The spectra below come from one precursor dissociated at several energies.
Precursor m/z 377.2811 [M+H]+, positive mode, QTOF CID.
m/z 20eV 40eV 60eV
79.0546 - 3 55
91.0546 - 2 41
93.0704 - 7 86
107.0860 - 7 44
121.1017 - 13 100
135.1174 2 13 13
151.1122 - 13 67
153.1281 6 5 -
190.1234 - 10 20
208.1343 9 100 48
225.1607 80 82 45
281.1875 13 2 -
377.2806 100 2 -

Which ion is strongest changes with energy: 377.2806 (C22H37N2O3+) at the low end, 121.1017 (C9H13+) at the high end.
Identify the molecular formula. C22H36N2O3. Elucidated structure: O=C(NC1CCOC2(CCCCC2)C1)N1CC2(CCOCC2)C2CCCC21.
